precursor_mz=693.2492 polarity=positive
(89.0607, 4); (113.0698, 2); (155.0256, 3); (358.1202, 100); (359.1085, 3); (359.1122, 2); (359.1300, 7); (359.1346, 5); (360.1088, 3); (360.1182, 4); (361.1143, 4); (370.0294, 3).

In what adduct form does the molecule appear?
[2M+Na]+
Predicted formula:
C16H21N3O3S
Proposed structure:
Cc1noc(C(NC(=O)C(C)c2ccsc2)C2CCOCC2)n1
MS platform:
Bruker timsTOF Pro 2
CE:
60 eV
Collision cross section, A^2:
262.2
